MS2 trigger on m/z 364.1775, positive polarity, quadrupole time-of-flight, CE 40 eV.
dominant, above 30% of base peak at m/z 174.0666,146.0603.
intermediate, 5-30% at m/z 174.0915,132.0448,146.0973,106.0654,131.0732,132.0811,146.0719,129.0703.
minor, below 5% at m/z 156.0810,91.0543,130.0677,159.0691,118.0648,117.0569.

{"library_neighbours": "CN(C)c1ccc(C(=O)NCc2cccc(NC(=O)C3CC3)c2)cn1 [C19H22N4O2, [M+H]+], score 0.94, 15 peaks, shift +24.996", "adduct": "[M+H]+", "formula": "C20H21N5O2", "fragments": "174.0915 C11H12NO+; 174.0666 C9H8N3O+; 146.0973 C10H12N+; 146.0603 C9H8NO+; 132.0448 C8H6NO+", "smiles": "Cc1nn(C)c2ncc(C(=O)NCc3cccc(NC(=O)C4CC4)c3)cc12"}
